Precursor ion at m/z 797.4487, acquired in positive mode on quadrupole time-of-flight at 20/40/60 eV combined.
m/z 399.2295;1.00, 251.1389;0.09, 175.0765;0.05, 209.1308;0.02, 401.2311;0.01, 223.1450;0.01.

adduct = [2M+H]+
formula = C23H30N2O4
fragments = 399.2295 C23H31N2O4+; 251.1389 C13H19N2O3+; 175.0765 C11H11O2+
groups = amide, phenol, benzene ring, piperidine, pyrrolidine
smiles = C1OCC2C1N(C(C)=O)CC21CCN(C(=O)C2(Cc3ccc(O)cc3)CC2)CC1
